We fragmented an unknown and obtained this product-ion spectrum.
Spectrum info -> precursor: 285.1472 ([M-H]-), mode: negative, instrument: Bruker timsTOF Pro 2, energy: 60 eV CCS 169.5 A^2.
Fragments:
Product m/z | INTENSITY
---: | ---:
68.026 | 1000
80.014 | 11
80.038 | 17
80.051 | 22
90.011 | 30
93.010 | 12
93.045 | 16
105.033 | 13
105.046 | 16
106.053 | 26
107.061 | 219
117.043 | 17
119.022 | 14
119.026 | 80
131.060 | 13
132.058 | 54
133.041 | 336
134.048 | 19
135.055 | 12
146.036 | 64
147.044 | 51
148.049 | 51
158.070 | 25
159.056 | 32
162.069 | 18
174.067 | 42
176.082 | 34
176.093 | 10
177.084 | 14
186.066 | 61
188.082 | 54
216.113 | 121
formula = C14H18N6O
smiles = c1cn(CC2CCCN2C(=O)c2c[nH]nc2C2CC2)nn1
